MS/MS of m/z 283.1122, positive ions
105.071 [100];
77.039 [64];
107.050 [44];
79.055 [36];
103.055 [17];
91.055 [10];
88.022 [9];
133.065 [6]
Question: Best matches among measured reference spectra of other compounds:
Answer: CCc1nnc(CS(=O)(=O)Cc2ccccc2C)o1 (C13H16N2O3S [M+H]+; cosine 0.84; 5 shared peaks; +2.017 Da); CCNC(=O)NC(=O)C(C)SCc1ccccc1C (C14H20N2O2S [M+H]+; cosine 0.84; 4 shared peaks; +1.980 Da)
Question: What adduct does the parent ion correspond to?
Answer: [M+H]+
Question: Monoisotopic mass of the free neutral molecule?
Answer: 282.1038
Question: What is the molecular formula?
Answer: C13H18N2O3S
Question: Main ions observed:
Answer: 107.050 C7H7O+; 105.071 C8H9+; 77.039 C6H5+
Question: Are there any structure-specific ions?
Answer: 91.055 = benzyl/tropylium; 77.039 = phenyl
Question: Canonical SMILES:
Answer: O=C(NCc1ccccc1OCCO)C1CSCN1
Question: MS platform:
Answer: Bruker timsTOF Pro 2
Question: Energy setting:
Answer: 60 eV
Question: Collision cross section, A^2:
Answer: 162.7
